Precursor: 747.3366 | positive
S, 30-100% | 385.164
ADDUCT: [2M+Na]+
NEUTRAL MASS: 362.1743
FORMULA: C21H22N4O2
INSTRUMENT: Bruker timsTOF Pro 2
COLLISION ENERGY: 40 eV
CCS: 292.2
